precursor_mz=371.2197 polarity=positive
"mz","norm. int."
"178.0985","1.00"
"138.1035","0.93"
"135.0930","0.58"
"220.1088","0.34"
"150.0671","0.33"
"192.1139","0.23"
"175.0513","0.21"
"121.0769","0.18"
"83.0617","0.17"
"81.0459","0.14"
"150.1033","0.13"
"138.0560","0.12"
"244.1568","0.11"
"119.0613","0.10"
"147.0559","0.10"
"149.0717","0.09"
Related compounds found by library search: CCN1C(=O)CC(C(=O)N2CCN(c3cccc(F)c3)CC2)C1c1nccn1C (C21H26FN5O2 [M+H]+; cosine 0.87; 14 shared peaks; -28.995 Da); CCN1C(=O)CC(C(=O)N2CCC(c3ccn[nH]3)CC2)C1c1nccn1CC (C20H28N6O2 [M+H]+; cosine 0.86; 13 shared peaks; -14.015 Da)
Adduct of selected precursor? [M+H]+
Top-ranked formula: C19H26N6O2
Rings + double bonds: 10
2D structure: n1(C)ccnc1C1C(C(=O)N2CCC(c3cn[nH]c3)CC2)CC(=O)N1CC
Instrument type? Bruker timsTOF Pro 2
Energy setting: 40 eV
Collision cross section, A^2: 185.5
